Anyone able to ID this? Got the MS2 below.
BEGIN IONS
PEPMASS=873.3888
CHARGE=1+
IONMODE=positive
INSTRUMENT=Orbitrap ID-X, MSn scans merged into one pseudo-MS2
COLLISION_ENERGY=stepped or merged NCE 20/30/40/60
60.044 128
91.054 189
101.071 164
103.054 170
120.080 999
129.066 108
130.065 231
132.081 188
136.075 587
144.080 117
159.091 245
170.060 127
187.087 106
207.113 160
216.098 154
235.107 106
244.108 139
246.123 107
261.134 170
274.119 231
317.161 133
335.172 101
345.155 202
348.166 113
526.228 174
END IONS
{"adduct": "[M+H]+", "fragments": "345.155 C17H21N4O4+, 159.091 C10H11N2+, 136.075 C8H10NO+, 132.081 C9H10N+, 130.065 C9H8N+, 120.080 C8H10N+, 101.071 C4H9N2O+, 91.054 C7H7+", "formula": "C42H52N10O11", "rdbe": "22", "smiles": "CC(NC(=O)CN)C(=O)NC(CO)C(=O)NC(Cc1ccccc1)C(=O)NC(Cc1ccc(O)cc1)C(=O)NC(CO)C(=O)NC(Cc1c[nH]c2ccccc12)C(=O)NCC(N)=O", "name": "Leucokinin VIII"}
